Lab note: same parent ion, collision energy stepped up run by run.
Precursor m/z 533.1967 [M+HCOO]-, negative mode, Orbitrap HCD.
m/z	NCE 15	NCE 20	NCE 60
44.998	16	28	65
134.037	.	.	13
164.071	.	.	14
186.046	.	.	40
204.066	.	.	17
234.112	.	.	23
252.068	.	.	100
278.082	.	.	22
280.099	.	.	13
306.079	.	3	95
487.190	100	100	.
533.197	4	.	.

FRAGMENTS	487.190 C26H24FN6O3-
FORMULA	C26H25FN6O3
SMILES	COc1ccc(C(C)NC(=O)CCc2nnc3c4cc(-c5ccc(F)cc5)nn4ccn23)cc1OC
